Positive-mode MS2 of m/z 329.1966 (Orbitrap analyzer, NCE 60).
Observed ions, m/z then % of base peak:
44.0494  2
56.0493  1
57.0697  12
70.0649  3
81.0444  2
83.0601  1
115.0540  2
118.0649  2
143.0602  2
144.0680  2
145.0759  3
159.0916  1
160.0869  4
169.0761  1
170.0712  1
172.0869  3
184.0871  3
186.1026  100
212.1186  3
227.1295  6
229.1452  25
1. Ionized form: [M+H]+
2. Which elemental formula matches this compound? C18H24N4O2
3. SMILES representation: c1cccc(-c2cc(N3CCN(C(=O)OC(C)(C)C)CC3)n[nH]2)c1
4. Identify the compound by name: tert-butyl 4-(3-phenyl-1H-pyrazol-5-yl)piperazine-1-carboxylate
